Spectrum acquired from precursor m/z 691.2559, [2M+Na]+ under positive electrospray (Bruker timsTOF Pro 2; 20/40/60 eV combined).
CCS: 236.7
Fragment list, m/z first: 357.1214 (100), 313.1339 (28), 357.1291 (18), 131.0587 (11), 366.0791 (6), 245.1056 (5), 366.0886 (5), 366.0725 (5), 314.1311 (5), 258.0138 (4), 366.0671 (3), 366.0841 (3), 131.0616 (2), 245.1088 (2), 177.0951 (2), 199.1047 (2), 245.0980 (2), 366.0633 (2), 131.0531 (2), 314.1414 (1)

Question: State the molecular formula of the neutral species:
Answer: C17H19FN2O4
Question: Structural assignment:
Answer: O=C(Cc1ccccc1F)N1CCN(C(=O)C2(C(=O)O)CC2)CC1
Question: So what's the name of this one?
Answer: 1-{4-[2-(2-fluorophenyl)acetyl]piperazine-1-carbonyl}cyclopropane-1-carboxylic acid
